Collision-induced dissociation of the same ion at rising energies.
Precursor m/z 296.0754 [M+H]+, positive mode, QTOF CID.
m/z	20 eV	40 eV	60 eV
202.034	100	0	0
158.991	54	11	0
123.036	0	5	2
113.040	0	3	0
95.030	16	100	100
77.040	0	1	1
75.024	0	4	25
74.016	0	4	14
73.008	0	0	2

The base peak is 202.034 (C8H9FNO2S+) when the collision energy is low and 95.030 (C6H4F+) when it is high.
FRAGMENTS	202.034 C8H9FNO2S+, 158.991 C6H4FO2S+, 95.030 C6H4F+
FORMULA	C14H14FNO3S
SMILES	O=S(=O)(NCCOc1ccccc1)c1cccc(F)c1
NAME	3-fluoro-N-(2-phenoxyethyl)benzene-1-sulfonamide
